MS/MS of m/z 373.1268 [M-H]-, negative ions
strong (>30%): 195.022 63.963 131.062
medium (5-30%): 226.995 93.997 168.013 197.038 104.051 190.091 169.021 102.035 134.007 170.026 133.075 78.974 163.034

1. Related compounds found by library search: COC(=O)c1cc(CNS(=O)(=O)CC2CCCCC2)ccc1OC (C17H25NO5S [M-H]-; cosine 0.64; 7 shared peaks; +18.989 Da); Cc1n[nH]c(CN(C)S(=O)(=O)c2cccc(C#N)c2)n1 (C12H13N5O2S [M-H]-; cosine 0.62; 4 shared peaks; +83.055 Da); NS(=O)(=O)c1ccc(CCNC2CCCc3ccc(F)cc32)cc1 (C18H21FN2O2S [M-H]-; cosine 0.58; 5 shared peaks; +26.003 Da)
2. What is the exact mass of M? 374.1334
3. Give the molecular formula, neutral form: C16H26N2O4S2
4. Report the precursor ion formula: C16H25N2O4S2-
5. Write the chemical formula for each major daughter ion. 197.038 C8H9N2O2S-, 168.013 C7H6NO2S-, 104.051 C7H6N-, 93.997 CH4NO2S-, 63.963 O2S-
6. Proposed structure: CNS(=O)(=O)c1cccc(CNS(=O)(=O)CC2(C)CCCCC2)c1
7. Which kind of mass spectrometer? Bruker timsTOF Pro 2
8. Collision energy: 60 eV
9. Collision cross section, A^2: 187.7
